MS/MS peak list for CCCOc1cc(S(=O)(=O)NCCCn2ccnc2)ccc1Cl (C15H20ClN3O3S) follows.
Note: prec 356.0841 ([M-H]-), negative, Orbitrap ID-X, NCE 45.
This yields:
64.970	235	HO2S-
67.030	709	C3H3N2-
77.965	59	NO2S-
79.957	57	O3S-
125.987	28
126.995	55	C6H4ClO-
140.998	38
141.982	187
154.006	401
186.033	31
189.949	515
190.957	21	C6H4ClO3S-
204.960	44	C6H4ClNO3S-
217.968	999	C7H5ClNO3S-
219.032	38
248.015	64	C9H11ClNO3S-
249.067	87
313.028	28	C12H12ClN3O3S-
356.084	100	C15H19ClN3O3S-
